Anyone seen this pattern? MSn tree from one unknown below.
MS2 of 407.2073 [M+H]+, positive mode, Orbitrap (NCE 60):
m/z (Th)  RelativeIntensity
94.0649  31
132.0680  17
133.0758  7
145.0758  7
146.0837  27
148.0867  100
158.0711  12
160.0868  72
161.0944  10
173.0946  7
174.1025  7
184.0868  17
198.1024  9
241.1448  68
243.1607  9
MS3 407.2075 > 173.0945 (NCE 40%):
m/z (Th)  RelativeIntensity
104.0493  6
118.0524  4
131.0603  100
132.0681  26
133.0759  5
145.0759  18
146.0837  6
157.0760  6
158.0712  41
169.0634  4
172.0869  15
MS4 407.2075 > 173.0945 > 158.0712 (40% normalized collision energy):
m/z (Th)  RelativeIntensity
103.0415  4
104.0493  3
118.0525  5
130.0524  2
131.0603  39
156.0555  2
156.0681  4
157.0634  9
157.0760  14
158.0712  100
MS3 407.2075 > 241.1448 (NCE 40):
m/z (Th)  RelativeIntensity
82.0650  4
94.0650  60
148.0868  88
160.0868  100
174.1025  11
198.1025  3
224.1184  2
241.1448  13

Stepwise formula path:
C23H27N4O3+ -(C13H16NO3)-> C10H11N3+ -(CH3)-> C9H8N3+
C23H27N4O3+ -(C9H10O3)-> C14H17N4+
Formula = C23H26N4O3
Smiles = COc1ccccc1OCC(=O)N1CC2CN(c3nc4ccccc4n3C)CC2C1
